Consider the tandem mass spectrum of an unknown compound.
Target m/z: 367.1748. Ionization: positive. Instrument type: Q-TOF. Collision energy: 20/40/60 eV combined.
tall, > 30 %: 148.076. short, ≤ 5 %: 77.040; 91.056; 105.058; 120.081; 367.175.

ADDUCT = [M+H]+
NEUTRAL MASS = 366.1667
PRECURSOR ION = C18H22F3N4O+
FORMULA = C18H21F3N4O
GROUPS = amide, aniline nitrogen, benzene ring, piperidine, imidazole, trifluoromethyl
SMILES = CN(C)c1ccc(C(=O)N2CCCC(c3ncc(C(F)(F)F)[nH]3)C2)cc1
